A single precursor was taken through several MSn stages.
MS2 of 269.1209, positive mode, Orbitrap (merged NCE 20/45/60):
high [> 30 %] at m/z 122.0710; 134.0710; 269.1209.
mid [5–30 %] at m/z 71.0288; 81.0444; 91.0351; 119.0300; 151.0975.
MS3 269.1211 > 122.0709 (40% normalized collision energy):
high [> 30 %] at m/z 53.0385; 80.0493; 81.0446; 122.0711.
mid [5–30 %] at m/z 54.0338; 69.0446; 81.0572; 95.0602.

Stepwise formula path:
C12H15F2N4O+ -(C6H7F2NO)-> C6H8N3+
Which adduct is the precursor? [M+H]+. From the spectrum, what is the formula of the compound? C12H14F2N4O. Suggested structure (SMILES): Nc1ncc2c(n1)CCN(C(=O)C1CC1C(F)F)C2.
